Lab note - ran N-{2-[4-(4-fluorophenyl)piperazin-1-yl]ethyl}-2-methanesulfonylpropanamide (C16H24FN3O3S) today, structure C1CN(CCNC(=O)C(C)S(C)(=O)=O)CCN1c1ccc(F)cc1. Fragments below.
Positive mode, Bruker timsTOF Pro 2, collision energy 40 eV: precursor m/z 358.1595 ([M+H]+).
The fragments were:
98.060: 23 | 99.068: 100 |
114.055: 18 | 150.072: 9 |
178.054: 39 | 181.114: 9 |
193.114: 46
